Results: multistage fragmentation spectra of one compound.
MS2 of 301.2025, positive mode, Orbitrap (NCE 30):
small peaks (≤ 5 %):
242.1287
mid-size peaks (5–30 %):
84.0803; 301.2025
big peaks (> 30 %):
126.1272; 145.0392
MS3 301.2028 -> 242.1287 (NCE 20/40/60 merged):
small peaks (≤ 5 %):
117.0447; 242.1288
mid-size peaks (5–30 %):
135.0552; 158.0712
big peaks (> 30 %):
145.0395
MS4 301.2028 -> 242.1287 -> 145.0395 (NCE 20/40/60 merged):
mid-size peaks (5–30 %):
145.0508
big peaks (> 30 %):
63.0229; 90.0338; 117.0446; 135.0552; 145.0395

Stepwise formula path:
C17H25N4O+ -(C3H9N)-> C14H16N3O+ -(C6H11N)-> C8H5N2O+
What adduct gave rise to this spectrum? [M+H]+. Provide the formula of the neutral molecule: C17H24N4O. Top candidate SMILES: CC(C)N1CCC(N(C)C(=O)c2cnc3[nH]ccc3c2)CC1.
